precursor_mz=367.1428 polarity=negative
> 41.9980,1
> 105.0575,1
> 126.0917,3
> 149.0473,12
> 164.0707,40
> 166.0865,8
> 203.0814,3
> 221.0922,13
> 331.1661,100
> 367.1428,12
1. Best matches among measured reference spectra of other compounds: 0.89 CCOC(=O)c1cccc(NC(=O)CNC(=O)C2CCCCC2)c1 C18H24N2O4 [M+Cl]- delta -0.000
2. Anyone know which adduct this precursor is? [M+Cl]-
3. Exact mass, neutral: 332.1736
4. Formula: C18H24N2O4
5. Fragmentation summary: 331.1661 C18H23N2O4-; 221.0922 C11H13N2O3-; 166.0865 C9H12NO2-; 164.0707 C9H10NO2-
6. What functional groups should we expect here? ester; amide; methoxy; benzene ring
7. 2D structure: c1(NC(=O)CNC(=O)C2CCCCC2)ccc(C(=O)OC)cc1C
8. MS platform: Orbitrap ID-X
9. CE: NCE 15/20/60 merged
